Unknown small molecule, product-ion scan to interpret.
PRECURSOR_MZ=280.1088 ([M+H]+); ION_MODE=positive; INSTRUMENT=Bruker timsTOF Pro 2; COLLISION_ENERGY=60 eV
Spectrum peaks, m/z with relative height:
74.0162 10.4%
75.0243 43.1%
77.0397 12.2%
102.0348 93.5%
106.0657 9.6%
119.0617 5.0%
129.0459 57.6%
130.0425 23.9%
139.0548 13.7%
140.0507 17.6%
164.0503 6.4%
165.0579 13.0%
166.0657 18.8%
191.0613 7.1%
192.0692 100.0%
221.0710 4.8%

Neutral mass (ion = [M+H]+): 280.1088 - 1.0073 = 279.1015 Da.
Within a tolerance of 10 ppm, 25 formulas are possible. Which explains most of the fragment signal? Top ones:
C16H13N3O2 +2.7 ppm, 100%
C14H18NO3P -3.2 ppm, 90%
C9H10FN9O +8.2 ppm, 100%
Coverage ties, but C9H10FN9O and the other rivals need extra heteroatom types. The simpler C16H13N3O2 is right (+2.7 ppm; RDBE 12).
The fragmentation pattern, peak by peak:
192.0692 C13H8N2+, loss of C3H6NO2
129.0459 C8H5N2+, loss of C8H9NO2
106.0657 C7H8N+, loss of C9H6N2O2
102.0348 C7H4N+, loss of C9H10N2O2
77.0397 C6H5+, loss of C10H9N3O2; phenyl
75.0243 C6H3+, loss of C10H11N3O2
74.0162 C6H2+, loss of C10H12N3O2
Give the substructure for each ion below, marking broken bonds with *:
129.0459 *c1cnc2ccccc2n1
77.0397 *c1cccc(*)c1
75.0243 *c1cccc(*)c1
74.0162 *c1cccc(*)c1
All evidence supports C16H13N3O2 with the connectivity CNC(=O)c1cccc(Oc2cnc3ccccc3n2)c1.
